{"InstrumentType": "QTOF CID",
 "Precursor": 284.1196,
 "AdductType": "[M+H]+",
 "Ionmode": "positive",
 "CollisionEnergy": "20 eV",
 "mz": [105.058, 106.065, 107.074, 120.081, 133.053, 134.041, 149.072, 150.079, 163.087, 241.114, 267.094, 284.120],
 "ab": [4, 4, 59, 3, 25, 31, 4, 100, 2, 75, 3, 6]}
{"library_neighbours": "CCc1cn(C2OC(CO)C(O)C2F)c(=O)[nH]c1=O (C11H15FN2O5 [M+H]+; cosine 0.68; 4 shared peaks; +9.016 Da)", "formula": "C16H14FN3O", "groups": "amide; aniline nitrogen; nitrile; benzene ring; aryl fluoride", "smiles": "Cc1c(NCc2cc(C#N)ccc2F)cccc1C(N)=O"}
